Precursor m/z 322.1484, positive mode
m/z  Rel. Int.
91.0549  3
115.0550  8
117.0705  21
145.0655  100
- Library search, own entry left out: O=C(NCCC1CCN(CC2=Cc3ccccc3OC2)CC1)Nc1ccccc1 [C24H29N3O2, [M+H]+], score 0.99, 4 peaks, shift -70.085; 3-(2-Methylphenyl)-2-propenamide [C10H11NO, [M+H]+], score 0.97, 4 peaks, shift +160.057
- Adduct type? [M+H]+
- Give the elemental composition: C17H23NO3S
- Characteristic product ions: 91.0549 = benzyl/tropylium
- Output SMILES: CC(CS(C)(=O)=O)N(C(=O)c1ccc2c(c1)CCC2)C1CC1
- Which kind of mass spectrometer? Bruker timsTOF Pro 2
- Collision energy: 40 eV
